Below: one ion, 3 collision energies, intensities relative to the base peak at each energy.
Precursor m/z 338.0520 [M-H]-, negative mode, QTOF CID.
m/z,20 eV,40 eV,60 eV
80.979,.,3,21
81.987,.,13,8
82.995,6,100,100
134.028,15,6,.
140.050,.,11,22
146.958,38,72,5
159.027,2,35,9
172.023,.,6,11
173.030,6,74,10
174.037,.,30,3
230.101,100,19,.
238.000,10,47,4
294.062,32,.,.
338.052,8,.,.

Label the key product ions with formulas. 294.062 C14H16NO2S2-, 238.000 C10H8NO2S2-, 146.958 C4H3O2S2-, 134.028 C4H8NO2S-, 82.995 C4H3S-, 81.987 C4H2S-, 80.979 C4HS-
What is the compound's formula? C15H17NO4S2
Give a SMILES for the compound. CCCCN(c1ccccc1C(=O)O)S(=O)(=O)c1ccsc1
Assigned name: 2-(N-butylthiophene-3-sulfonamido)benzoic acid
